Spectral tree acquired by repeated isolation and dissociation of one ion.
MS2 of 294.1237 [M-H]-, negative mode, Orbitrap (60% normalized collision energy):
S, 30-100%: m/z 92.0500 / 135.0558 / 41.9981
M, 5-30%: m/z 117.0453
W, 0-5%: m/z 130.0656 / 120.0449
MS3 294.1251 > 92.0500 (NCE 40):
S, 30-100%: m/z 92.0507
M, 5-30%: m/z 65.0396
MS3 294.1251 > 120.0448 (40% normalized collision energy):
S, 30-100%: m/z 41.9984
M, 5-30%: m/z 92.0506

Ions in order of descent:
C17H16N3O2- -(C11H10N2O2)-> C6H6N-
C17H16N3O2- -(C10H10N2O)-> C7H6NO-
Formula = C17H17N3O2
Smiles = NC(=O)c1ccc(NC(=O)N2CCc3ccccc3C2)cc1
